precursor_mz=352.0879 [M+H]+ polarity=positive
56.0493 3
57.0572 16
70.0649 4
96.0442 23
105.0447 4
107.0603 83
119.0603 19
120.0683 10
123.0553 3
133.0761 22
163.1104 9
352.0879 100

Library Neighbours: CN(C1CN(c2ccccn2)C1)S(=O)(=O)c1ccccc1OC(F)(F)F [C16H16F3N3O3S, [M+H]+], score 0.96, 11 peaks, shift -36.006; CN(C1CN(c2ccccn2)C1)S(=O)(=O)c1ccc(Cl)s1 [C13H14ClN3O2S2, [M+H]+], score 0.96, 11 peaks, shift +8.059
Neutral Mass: 351.0808
Formula: C16H18ClN3O2S
Name: 3-chloro-N,2-dimethyl-N-[1-(pyridin-2-yl)azetidin-3-yl]benzene-1-sulfonamide
Smiles: Cc1c(Cl)cccc1S(=O)(=O)N(C)C1CN(c2ccccn2)C1
Instrument: Orbitrap ID-X
Collision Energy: stepped or merged NCE 20/45/60
